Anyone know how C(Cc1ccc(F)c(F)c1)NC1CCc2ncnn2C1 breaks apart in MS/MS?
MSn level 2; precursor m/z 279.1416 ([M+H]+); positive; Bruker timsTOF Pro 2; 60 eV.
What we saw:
74.0157 (4) 75.0234 (16) 78.0345 (5) 82.0406 (2) 84.0562 (4) 91.0547 (19) 95.0297 (7) 96.0559 (26) 101.0390 (100) 107.0481 (3) 115.0358 (20) 119.0294 (4) 120.0565 (4) 121.0452 (35) 122.0715 (9) 127.0354 (3) 129.0451 (12) 139.0357 (9) 141.0515 (58) 164.0429 (4)
Ion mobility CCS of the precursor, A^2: 156.1
